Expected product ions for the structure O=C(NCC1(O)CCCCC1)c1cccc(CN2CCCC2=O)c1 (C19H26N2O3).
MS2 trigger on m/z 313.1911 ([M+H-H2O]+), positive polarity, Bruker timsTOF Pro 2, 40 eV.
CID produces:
质荷比 | 相对强度 (%) | 归属
:--- | :--- | :---
91.0554 | 10 | C7H7+
95.0870 | 12 | C7H11+
119.0501 | 82 | C8H7O+
146.0968 | 4 | C10H12N+
174.0916 | 5 | C11H12NO+
202.0865 | 100 | C12H12NO2+
